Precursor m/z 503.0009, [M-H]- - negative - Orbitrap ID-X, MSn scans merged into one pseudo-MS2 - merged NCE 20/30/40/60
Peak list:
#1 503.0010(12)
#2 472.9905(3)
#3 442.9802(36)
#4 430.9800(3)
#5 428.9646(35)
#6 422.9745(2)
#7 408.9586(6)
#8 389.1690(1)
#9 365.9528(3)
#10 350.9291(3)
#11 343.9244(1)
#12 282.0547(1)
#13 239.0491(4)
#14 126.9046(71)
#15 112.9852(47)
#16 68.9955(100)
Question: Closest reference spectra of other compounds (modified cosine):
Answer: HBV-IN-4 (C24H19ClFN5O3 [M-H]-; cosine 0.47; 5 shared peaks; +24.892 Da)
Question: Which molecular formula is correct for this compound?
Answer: C17H15F2IN4O4
Question: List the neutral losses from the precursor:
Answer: CH2O (formaldehyde) to 472.9905
Question: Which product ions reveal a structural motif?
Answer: 126.9046 = iodide
Question: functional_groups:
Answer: alcohol, aniline nitrogen, benzene ring, pyridine, pyrimidine, aryl fluoride
Question: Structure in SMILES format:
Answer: Cn1c(=O)c(F)c(Nc2ccc(I)cc2F)c2c(=O)n(CC(O)CO)cnc21
